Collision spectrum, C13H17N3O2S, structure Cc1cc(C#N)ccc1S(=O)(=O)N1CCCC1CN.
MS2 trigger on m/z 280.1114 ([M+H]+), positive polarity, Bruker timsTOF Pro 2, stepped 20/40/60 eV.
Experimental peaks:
INTENSE (>30%):
263.0853 [C13H15N2O2S+] 116.0501 [C8H6N+] 209.0386 [C9H9N2O2S+] 89.0392 [C7H5+]
MODERATE (5-30%):
280.1117 [C13H18N3O2S+] 180.0120 [C8H6NO2S+] 84.0816 [C5H10N+] 144.0561
FAINT (<5%):
82.0657 [C5H8N+] 83.0734 [C5H9N+]
CCS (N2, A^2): 169.0
